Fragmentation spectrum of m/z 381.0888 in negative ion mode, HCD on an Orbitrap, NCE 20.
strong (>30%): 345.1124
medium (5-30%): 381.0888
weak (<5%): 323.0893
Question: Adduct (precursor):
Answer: [M+Cl]-
Question: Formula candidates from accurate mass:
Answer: C17H19ClN4O2 (-0.7 ppm), C11H20F2N2O8 (+1.8 ppm), C13H28FO3PS2 (-2.2 ppm), C14H20ClFN4O3 (-4.0 ppm); 41 CHNOPSFCl formulas within 5 ppm
Question: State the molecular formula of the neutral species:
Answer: C17H19ClN4O2
Question: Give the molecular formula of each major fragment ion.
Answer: 345.1124 C17H18ClN4O2-
Question: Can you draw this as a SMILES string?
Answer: Cc1nccc(NC2COCCC2NC(=O)c2ccc(Cl)cc2)n1
